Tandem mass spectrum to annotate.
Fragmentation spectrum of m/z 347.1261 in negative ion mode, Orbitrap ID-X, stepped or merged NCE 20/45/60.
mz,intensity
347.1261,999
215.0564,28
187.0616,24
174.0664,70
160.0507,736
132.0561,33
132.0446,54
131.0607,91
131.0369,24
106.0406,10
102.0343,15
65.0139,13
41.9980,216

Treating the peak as [M-H]- leaves a neutral of 347.1261 + 1.0073 = 348.1334 Da.
5 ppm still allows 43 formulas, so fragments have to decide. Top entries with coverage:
C18H16N6O2 -0.3 ppm, 100%
C13H16F4N6O +3.5 ppm, 98%
C15H17FN6O3 -3.6 ppm, 100%
Candidate C18H16N6O2 preferred (-0.3 ppm, RDBE 14); candidates such as C15H17FN6O3 achieve the same coverage only with more heteroatom kinds.
Top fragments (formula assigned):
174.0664 C9H8N3O-, loss of C9H7N3O
160.0507 C8H6N3O-, loss of C10H9N3O
132.0561 C7H6N3-, loss of C11H9N3O2
131.0607 C8H7N2-, loss of C10H8N4O2
41.9980 CNO-, loss of C17H15N5O; cyanate
Substructures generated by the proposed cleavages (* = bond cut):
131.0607 *c1nn(C)c2ccccc12
Record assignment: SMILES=Cn1nc(C(=O)N2CCc3nc4cc[nH]n4c(=O)c3C2)c2ccccc21; formula=C18H16N6O2
